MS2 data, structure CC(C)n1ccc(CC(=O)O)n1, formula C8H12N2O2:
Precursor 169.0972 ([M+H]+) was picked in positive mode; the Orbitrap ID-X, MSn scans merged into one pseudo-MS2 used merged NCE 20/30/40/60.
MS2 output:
m/z: 169.0972, 127.0501, 123.0915, 99.0551, 95.0239, 81.0446, 54.0337, 53.0385, 43.0542, 41.0385
Rel. Int.: 10, 5, 80, 4, 6, 100, 8, 3, 2, 3
